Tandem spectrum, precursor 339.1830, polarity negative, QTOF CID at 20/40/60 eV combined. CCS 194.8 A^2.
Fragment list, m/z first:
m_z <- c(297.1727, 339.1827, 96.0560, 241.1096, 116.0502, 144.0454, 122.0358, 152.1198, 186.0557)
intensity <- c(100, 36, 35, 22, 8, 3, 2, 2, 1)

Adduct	[M-H]-
Formula	C19H24N4O2
Smiles	CC(C)(C)n1nc(C)cc1NC(=O)C1Cc2ccccc2N1C(C)=O
